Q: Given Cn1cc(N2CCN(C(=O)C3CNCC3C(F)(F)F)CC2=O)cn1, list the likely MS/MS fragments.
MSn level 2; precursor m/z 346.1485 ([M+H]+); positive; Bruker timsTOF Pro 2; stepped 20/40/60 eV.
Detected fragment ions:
+++ [30-100%]: 138.053 [C5H7F3N+]	166.048 [C6H7F3NO+]	181.109	346.149 [C14H19F3N5O2+]
++ [5-30%]: 137.021 [C5H4F3O+]	165.114	193.109	317.123 [C13H16F3N4O2+]
CCS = 183.6
